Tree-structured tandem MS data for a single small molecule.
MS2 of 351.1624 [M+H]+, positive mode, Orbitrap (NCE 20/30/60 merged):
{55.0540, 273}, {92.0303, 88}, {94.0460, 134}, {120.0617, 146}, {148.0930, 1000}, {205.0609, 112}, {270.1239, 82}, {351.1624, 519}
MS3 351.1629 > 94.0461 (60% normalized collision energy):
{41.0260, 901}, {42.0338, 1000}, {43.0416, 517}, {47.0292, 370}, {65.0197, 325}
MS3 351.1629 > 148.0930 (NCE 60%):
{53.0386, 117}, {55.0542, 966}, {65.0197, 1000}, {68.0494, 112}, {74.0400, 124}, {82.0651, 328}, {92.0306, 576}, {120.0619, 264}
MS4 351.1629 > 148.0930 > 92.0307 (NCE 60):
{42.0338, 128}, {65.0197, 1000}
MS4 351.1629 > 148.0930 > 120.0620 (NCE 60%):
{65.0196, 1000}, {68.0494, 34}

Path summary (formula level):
C17H21F2N4O2+ -(C14H15N3O2)-> C3H6F2N+
C17H21F2N4O2+ -(C10H9N3O2)-> C7H12F2N+ -(C4H8)-> C3H4F2N+
C17H21F2N4O2+ -(C10H9N3O2)-> C7H12F2N+ -(C2H4)-> C5H8F2N+
Proposed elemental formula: C17H20F2N4O2. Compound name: N-[1-(2,2-difluoroethyl)piperidin-4-yl]-2-(2-methylpyridin-4-yl)-1,3-oxazole-4-carboxamide. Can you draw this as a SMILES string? Cc1cc(-c2nc(C(=O)NC3CCN(CC(F)F)CC3)co2)ccn1.
